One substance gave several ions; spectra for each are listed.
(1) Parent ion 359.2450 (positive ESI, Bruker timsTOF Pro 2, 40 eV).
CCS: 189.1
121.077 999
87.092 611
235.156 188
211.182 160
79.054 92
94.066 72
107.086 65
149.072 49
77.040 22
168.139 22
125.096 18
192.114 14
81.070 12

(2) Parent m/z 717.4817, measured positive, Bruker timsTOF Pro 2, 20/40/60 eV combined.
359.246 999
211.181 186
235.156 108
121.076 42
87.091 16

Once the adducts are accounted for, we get 358.2377 from 359.2450 as [M+H]+, 358.2372 from 717.4817 as [2M+H]+.
Question: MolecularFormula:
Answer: C20H30N4O2
Question: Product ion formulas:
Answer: from the [M+H]+ precursor, 235.156 C12H19N4O+, 211.182 C12H23N2O+, 121.077 C7H9N2+, 87.092 C4H11N2+, 79.054 C6H7+
Question: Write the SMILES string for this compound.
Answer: O=C(CCC1CCCC1)N1CCN(C(=O)C2CCc3[nH]ncc3C2)CC1
